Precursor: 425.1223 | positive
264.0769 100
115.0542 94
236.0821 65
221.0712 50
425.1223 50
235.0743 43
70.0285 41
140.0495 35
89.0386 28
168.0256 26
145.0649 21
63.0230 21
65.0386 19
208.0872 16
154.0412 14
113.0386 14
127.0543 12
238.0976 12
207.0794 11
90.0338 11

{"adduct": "[M+H]+", "candidate_formulas": "C17H21FN6O2S2 (-0.3 ppm), C22H15F3N4O2 (+0.7 ppm), C11H27Cl2N6O5P (-1.7 ppm), C11H27Cl2FN8S2 (-2.6 ppm), C18H22FN4O3PS (+3.8 ppm); 127 CHNOPSFCl formulas within 5 ppm", "formula": "C22H15F3N4O2", "fragments": "264.0769 C15H10N3O2+; 236.0821 C14H10N3O+; 221.0712 C14H9N2O+; 140.0495 C10H6N+; 115.0542 C9H7+", "smiles": "Nc1nccc(Oc2ccc3c(C(=O)Nc4cccc(C(F)(F)F)c4)cccc3c2)n1", "instrument": "Orbitrap ID-X, MSn scans merged into one pseudo-MS2", "collision_energy": "merged NCE 20/40/45/60"}
